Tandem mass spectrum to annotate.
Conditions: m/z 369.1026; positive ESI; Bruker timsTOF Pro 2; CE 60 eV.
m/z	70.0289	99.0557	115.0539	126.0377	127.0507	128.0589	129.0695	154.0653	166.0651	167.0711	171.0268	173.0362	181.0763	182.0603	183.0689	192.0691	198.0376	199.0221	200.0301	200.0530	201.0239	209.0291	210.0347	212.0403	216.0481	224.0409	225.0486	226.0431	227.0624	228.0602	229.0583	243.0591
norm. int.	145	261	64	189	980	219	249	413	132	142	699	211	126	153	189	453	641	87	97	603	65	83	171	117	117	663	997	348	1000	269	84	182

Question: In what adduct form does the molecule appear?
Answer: [M+H]+
Question: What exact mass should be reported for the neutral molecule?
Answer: 368.0943
Question: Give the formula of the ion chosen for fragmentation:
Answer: C18H17N4O3S+
Question: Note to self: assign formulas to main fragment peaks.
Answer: 225.0486 C13H9N2S+; 127.0507 C5H7N2O2+; 99.0557 C4H7N2O+
Question: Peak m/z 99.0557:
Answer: C4H7N2O+
Question: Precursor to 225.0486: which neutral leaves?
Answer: C5H8N2O3
Question: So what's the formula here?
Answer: C18H16N4O3S
Question: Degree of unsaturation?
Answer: 13
Question: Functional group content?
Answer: amide; imide; urea; benzene ring; thiophene; pyrimidine
Question: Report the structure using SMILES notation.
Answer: Cc1sc2ncn(CC(=O)N3CCNC3=O)c(=O)c2c1-c1ccccc1
Question: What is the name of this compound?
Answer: 1-(2-{6-methyl-4-oxo-5-phenyl-3H,4H-thieno[2,3-d]pyrimidin-3-yl}acetyl)imidazolidin-2-one
